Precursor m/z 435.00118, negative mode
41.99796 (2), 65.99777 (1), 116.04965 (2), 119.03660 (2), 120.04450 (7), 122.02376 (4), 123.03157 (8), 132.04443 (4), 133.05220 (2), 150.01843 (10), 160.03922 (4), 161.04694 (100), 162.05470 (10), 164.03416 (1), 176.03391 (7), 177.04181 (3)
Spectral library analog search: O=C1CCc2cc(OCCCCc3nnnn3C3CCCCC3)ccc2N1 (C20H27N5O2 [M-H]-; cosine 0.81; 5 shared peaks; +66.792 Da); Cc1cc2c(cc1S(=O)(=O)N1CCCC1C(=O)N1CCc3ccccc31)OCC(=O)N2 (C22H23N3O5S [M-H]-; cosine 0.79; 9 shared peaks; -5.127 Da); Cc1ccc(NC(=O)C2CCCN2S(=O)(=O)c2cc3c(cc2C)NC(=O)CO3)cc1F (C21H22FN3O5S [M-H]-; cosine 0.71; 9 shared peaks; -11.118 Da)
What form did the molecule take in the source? [M-H]-
Assigned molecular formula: C18H17BrN2O4S
Identify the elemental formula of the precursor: C18H16BrN2O4S-
Which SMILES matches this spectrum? c1c(C)c(S(=O)(=O)N2CCCc3cc(Br)ccc32)cc2c1OCC(=O)N2
Instrument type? Orbitrap ID-X
Collision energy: NCE 60
